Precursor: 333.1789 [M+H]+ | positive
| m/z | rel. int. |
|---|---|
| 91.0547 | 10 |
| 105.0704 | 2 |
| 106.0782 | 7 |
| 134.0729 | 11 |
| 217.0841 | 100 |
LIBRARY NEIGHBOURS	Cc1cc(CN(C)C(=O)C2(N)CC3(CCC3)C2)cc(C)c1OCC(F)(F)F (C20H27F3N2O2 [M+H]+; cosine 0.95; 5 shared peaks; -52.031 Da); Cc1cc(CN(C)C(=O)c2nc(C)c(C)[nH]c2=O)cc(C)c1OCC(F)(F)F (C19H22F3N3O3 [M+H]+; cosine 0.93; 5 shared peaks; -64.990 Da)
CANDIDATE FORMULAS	C16H23F3N2O2 (+1.4 ppm), C13H24F4N2O3 (-2.1 ppm), C19H20N6 (-10.0 ppm); 36 CHNOPSFCl formulas within 10 ppm
FORMULA	C16H23F3N2O2
FRAGMENTS	217.0841 C11H12F3O+; 134.0729 C9H10O+; 106.0782 C8H10+; 91.0547 C7H7+
SMILES	Cc1cc(CN(C)C(=O)C(C)(C)N)cc(C)c1OCC(F)(F)F
NAME	2-amino-N-{[3,5-dimethyl-4-(2,2,2-trifluoroethoxy)phenyl]methyl}-N,2-dimethylpropanamide
INSTRUMENT	Bruker timsTOF Pro 2
COLLISION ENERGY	stepped 20/40/60 eV
CCS	182.1
